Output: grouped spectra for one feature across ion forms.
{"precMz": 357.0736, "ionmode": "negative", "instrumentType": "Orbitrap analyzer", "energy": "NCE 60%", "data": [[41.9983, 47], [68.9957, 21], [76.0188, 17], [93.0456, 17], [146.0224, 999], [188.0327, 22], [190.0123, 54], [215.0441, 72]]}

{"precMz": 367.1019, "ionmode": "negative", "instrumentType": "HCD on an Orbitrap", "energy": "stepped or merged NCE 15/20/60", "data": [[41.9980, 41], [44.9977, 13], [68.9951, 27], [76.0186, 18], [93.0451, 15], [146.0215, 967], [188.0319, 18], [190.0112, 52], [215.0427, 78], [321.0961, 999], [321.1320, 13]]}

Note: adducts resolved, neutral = 322.1042 from 357.0736 as [M+Cl]-; 322.1037 from 367.1019 as [M+HCOO]-.
Predicted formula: C15H13F3N4O. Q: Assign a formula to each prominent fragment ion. from the [M+HCOO]- precursor, 321.0961 C15H12F3N4O-; 41.9980 CNO-. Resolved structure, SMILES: O=C(NC1CN(c2ccccn2)C1)c1ccc(C(F)(F)F)nc1.
